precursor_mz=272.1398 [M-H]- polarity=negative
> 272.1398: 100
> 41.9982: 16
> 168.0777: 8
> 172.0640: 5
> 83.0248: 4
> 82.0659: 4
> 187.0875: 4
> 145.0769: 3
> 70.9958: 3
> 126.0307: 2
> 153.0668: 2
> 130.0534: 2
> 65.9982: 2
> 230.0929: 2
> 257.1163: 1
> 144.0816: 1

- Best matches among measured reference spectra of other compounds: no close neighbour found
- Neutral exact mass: 273.1477
- Formulas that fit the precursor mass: C10H20ClN7 (+0.8 ppm), C15H19N3O2 (-2.4 ppm), C8H16FN9O (+3.3 ppm), C7H21ClFN7O (-3.4 ppm), C8H19N9S (-4.9 ppm); 7 CHNOPSFCl formulas within 5 ppm
- what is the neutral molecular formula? C15H19N3O2
- Elemental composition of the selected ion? C15H18N3O2-
- MS2 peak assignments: 168.0777 C7H10N3O2-, 83.0248 C3H3N2O-, 41.9982 CNO-
- Which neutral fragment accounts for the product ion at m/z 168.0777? C8H8
- Which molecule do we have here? Mavacamten
- Annotated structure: c1cccc(C(C)Nc2cc(=O)n(C(C)C)c(=O)[nH]2)c1
- Instrument: Orbitrap ID-X, MSn scans merged into one pseudo-MS2
- CE: merged NCE 20/40/45/60
